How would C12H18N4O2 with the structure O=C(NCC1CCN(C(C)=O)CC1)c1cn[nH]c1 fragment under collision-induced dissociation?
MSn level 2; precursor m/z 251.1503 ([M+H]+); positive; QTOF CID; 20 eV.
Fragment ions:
peak_mz,height,annotation
95.025,39,C4H3N2O+
98.097,12,C6H12N+
140.108,23,C8H14NO+
157.135,100,C8H17N2O+
183.114,6,C9H15N2O2+
209.140,20,C10H17N4O+
251.151,73,C12H19N4O2+
